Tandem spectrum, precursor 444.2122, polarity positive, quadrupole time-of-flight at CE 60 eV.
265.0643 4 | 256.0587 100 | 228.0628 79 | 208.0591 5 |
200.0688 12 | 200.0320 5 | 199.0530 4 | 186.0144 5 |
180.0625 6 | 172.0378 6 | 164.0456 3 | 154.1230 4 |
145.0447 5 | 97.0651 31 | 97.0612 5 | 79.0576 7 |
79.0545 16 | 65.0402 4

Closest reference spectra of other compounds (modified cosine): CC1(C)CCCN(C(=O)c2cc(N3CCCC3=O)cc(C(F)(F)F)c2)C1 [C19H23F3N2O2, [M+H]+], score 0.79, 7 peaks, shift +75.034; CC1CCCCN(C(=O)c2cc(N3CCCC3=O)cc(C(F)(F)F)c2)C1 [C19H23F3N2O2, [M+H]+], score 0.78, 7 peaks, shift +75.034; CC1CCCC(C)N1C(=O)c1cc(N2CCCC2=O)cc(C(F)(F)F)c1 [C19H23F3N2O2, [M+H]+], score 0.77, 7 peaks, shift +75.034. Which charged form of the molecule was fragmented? [M+NH4]+. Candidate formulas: C21H25F3N2O4 (+4.1 ppm), C17H28F2N2O8 (-7.0 ppm), C18H28Cl2N8 (-7.1 ppm), C23H26F4O3 (-8.1 ppm), C20H31N2O4PS (+9.8 ppm); 160 CHNOPSFCl formulas within 10 ppm. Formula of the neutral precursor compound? C21H25F3N2O4. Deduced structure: CC1CN(C(=O)c2cc(N3CCCC3=O)cc(C(F)(F)F)c2)CC2(CCCOC2)O1.
